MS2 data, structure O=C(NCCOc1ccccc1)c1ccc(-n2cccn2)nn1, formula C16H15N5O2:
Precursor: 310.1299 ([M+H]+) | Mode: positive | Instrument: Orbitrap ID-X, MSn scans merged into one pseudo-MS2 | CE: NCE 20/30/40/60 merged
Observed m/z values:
[45.033 ... 143 <C2H5O+>; 52.018 ... 55 <C3H2N+>; 63.023 ... 28 <C5H3+>; 67.029 ... 51 <C3H3N2+>; 90.034 ... 85; 94.040 ... 220 <C4H4N3+>; 117.045 ... 84; 145.039 ... 36; 163.061 ... 26; 172.062 ... 271 <C8H6N5+>; 173.046 ... 26 <C8H5N4O+>; 191.056 ... 314; 216.088 ... 999 <C10H10N5O+>; 292.120 ... 26 <C16H14N5O+>; 310.131 ... 72 <C16H16N5O2+>]
